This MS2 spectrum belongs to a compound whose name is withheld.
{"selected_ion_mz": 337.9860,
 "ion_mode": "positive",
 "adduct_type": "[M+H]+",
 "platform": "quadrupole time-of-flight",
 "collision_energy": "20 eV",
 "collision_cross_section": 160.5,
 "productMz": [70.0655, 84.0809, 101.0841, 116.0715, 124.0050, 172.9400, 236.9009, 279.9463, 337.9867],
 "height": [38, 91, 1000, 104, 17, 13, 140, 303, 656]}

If [M+H]+ is correct, the neutral compound is 337.9860 - 1.0073 = 336.9787 Da.
The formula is C11H13BrFNO3S (+1.1 ppm, RDBE 5).
Proposed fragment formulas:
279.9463 C8H8BrFNO2S+, loss of C3H6O
101.0841 C5H11NO+, loss of C6H3BrFO2S
84.0809 C5H10N+, loss of C6H4BrFO3S
70.0655 C4H8N+, loss of C7H6BrFO3S
Output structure CC1CN(S(=O)(=O)c2ccc(F)c(Br)c2)CCO1, formula C11H13BrFNO3S.
